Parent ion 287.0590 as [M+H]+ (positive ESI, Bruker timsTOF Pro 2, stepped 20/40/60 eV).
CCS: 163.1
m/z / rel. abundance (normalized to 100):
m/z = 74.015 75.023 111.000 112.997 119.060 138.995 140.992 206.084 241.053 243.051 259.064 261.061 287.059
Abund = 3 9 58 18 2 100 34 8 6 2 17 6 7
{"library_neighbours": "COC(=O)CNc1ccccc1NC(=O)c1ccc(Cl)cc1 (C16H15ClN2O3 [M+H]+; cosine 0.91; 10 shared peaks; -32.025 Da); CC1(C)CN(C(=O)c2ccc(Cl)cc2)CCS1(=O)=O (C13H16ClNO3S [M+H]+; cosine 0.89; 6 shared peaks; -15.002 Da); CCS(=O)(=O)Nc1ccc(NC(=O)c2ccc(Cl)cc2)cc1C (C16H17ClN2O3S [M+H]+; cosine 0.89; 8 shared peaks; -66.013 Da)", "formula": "C15H11ClN2O2", "smiles": "O=C1CN(C(=O)c2ccc(Cl)cc2)c2ccccc2N1"}
